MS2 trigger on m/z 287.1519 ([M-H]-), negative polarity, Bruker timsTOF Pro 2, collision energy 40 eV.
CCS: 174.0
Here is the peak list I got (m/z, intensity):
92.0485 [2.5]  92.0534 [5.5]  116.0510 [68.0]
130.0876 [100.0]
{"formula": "C15H20N4O2", "groups": "carboxylic acid, tertiary amine, benzene ring", "smiles": "c1cccc(-n2cc(CN(CC(=O)O)C(C)CC)nn2)c1", "name": "2-[(butan-2-yl)[(1-phenyl-1H-1,2,3-triazol-4-yl)methyl]amino]acetic acid"}
